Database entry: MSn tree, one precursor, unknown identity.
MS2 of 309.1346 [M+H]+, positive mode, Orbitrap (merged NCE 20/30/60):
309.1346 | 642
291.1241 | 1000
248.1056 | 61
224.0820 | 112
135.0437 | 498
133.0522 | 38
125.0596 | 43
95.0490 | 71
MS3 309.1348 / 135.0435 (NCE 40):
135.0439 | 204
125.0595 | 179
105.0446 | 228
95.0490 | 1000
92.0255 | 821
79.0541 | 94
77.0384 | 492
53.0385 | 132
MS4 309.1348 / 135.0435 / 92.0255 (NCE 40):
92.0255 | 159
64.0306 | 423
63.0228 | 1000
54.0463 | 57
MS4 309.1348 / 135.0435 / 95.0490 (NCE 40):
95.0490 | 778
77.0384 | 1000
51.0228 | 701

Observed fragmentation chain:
C17H17N4O2+, minus C9H10N4 gives C8H7O2+, minus C2H3O gives C6H4O+
C17H17N4O2+, minus C9H10N4 gives C8H7O2+, minus C2O gives C6H7O+
formula	C17H16N4O2
smiles	C(=O)(Nc1cccn2nc(C3CC3)nc12)c1ccc(OC)cc1
name	N-{2-CYCLOPROPYL-[1,2,4]TRIAZOLO[1,5-A]PYRIDIN-8-YL}-4-METHOXYBENZAMIDE
